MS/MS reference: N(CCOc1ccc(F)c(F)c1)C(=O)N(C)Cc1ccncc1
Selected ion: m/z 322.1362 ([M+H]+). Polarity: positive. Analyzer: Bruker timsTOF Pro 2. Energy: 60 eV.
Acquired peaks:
> 30 %: 80.049, 121.076 | 5–30 %: 79.042, 93.057, 94.065, 104.050, 107.061
